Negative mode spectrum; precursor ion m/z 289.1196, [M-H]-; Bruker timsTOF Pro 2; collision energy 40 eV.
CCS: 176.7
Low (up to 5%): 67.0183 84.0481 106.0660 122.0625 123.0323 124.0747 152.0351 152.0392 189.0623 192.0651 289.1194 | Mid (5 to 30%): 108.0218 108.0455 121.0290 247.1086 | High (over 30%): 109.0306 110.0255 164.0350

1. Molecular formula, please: C15H18N2O4
2. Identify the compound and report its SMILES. Cc1noc(C)c1C(C)CNC(=O)c1cc(O)cc(O)c1
3. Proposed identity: N-[2-(3,5-dimethyl-1,2-oxazol-4-yl)propyl]-3,5-dihydroxybenzamide
